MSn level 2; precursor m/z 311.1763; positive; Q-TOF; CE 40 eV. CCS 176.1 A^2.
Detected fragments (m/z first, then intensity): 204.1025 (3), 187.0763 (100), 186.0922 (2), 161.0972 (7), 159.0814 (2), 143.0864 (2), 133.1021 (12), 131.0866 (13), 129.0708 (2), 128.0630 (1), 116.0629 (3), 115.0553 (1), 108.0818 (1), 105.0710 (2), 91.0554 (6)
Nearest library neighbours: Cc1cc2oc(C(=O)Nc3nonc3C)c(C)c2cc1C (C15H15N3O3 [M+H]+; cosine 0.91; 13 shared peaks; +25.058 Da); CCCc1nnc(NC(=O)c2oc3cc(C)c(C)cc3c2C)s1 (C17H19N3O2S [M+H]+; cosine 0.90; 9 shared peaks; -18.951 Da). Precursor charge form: [M+H]+. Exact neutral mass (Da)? 310.1681. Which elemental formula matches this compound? C19H22N2O2. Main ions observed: 187.0763 C12H11O2+; 161.0972 C11H13O+; 133.1021 C10H13+; 131.0866 C10H11+; 91.0554 C7H7+. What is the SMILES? Cc1ccc(C)c2c(C)c(C(=O)NC3CCC(CC#N)C3)oc12.
